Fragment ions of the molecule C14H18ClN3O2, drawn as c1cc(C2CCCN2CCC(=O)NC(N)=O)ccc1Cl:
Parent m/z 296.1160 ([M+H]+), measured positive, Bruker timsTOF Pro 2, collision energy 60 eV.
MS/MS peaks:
89.039 92 C7H5+
98.999 35
115.055 408 C9H7+
125.016 999 C7H6Cl+
127.055 126 C10H7+
128.063 336 C10H8+
129.070 775 C10H9+
130.078 933 C10H10+
137.016 30 C8H6Cl+
165.047 94 C10H10Cl+
